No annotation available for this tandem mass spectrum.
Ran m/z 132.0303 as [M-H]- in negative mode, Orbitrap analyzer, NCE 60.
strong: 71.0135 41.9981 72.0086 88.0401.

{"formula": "C4H7NO4", "smiles": "NC(CC(=O)O)C(=O)O"}
